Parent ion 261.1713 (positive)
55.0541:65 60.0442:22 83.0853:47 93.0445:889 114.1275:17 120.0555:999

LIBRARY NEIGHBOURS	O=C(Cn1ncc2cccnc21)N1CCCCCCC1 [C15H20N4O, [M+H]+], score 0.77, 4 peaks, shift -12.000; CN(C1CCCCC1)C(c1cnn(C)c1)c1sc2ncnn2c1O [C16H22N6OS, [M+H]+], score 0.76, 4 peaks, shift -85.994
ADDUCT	[M+H]+
FORMULA	C14H20N4O
FRAGMENTS	120.0555 C6H6N3+, 93.0445 C5H5N2+, 55.0541 C4H7+
GROUPS	amide; secondary amine; pyrimidine
SMILES	CN(C(=O)C1NCc2ncncc21)C1CCCCC1
INSTRUMENT	Orbitrap ID-X
COLLISION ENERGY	NCE 60%
